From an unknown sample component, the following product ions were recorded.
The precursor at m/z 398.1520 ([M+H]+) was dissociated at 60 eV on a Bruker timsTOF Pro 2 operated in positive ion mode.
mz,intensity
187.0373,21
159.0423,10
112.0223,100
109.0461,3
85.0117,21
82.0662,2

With [M+H]+ as the ion type, we get M = 398.1520 - 1.0073 = 397.1447.
Taking C19H22F3N3OS from the 127 candidates at 10 ppm (+2.9 ppm error, RDBE 9).
Observed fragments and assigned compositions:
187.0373 C9H6F3O+, loss of C10H17N3S
159.0423 C8H6F3+, loss of C11H17N3OS
This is 4-methyl-N-[(4-methyl-1,3-thiazol-5-yl)methyl]-N-[(pyrrolidin-3-yl)methyl]-3-(trifluoromethyl)benzamide (C19H22F3N3OS): Cc1ccc(C(=O)N(Cc2scnc2C)CC2CCNC2)cc1C(F)(F)F
